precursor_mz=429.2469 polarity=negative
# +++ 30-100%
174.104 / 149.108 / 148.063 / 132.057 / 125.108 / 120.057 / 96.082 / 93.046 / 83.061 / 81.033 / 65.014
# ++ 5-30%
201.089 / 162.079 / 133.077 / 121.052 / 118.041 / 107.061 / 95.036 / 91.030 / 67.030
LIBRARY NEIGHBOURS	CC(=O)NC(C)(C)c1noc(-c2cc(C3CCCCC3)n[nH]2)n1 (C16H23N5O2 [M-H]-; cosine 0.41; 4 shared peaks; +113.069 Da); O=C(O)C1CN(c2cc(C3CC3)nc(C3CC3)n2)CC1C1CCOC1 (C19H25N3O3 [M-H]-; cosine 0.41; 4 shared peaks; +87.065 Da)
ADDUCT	[M-H]-
FORMULA	C19H30N10O2
FRAGMENTS	93.046 C5H5N2-, 81.033 C3H3N3-, 65.014 C3HN2-
GROUPS	carboxylic acid, tertiary amine
SMILES	CC(C)(C)n1cc(CN(Cc2cn(CC(=O)O)nn2)Cc2cn(C(C)(C)C)nn2)nn1
NAME	BTTAA
INSTRUMENT	Orbitrap ID-X
COLLISION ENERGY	NCE 60
